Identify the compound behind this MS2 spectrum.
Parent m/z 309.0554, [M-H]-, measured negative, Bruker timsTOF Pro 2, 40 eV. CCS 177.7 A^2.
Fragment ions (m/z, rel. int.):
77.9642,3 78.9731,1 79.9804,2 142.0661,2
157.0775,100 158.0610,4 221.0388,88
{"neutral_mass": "310.0623", "precursor_ion": "C13H13N2O5S-", "fragments": "221.0388 C10H9N2O2S-, 77.9642 NO2S-", "formula": "C13H14N2O5S", "rdbe": "8", "groups": "carboxylic acid, alcohol, sulfonamide, benzene ring, pyridine", "smiles": "Cc1ccc(S(=O)(=O)NCC(O)C(=O)O)c2cccnc12", "name": "(2S)-2-hydroxy-3-(8-methylquinoline-5-sulfonamido)propanoic acid"}
